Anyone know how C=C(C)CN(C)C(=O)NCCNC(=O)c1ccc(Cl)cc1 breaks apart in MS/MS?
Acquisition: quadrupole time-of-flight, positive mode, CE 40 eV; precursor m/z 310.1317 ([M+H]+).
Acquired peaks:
>30%: m/z 138.9950 [C7H4ClO+]
5-30%: m/z 86.0964 [C5H12N+],110.9999 [C6H4Cl+],112.0759 [C6H10NO+],182.0371 [C9H9ClNO+],84.0807 [C5H10N+]
CCS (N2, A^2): 176.6
